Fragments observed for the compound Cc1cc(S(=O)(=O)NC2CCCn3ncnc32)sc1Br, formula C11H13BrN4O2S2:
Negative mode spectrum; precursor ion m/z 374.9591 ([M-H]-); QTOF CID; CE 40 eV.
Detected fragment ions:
(374.9566,255) (C11H12BrN4O2S2-)
(223.0288,79)
(174.9226,339) (C5H4BrS-)
(135.0717,128)
(135.0679,93) (C6H7N4-)
(135.0535,59)
(78.9198,1000) (Br-)
(68.0247,228) (C2H2N3-)
Collision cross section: 173.2
